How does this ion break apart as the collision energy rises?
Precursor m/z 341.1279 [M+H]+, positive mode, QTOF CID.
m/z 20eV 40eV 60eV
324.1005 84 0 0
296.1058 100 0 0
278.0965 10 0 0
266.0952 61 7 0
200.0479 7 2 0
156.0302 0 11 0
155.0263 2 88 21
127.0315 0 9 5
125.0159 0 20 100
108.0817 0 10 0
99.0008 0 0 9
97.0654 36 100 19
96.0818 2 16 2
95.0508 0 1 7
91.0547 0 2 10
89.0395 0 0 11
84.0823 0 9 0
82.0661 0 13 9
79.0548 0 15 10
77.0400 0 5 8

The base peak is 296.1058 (C15H19ClNO3+) when the collision energy is low and 125.0159 (C7H6Cl+) when it is high.
Fragments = 324.1005 C16H19ClNO4+; 296.1058 C15H19ClNO3+; 266.0952 C14H17ClNO2+; 155.0263 C8H8ClO+; 125.0159 C7H6Cl+; 97.0654 C6H9O+; 96.0818 C6H10N+; 91.0547 C7H7+
Formula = C16H21ClN2O4
Smiles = c1cc(OCC(=O)NCC2(C(N)=O)CCOCC2)c(C)cc1Cl
